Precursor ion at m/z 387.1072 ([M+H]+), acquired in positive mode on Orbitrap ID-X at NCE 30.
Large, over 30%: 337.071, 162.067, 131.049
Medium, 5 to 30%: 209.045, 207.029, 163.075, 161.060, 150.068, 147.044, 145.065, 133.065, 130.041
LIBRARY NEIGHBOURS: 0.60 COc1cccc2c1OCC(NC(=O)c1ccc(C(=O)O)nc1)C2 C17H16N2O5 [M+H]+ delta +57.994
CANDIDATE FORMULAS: C20H18O8 (-0.6 ppm), C15H22Cl2F6 (-0.9 ppm), C11H23ClF4N4S2 (+2.7 ppm), C21H14N4O4 (-4.1 ppm); 88 CHNOPSFCl formulas within 5 ppm
FORMULA: C20H18O8
FRAGMENTS: 337.071 C19H13O6+; 209.045 C10H9O5+; 207.029 C10H7O5+; 162.067 C10H10O2+; 161.060 C10H9O2+; 150.068 C9H10O2+; 145.065 C10H9O+; 131.049 C9H7O+
CLASS: Coumarinolignans
SMILES: o1c(=O)ccc2cc(OC)c3c(c12)OC(CO)C(c1ccc(O)c(OC)c1)O3
NAME: Cleomiscosin A
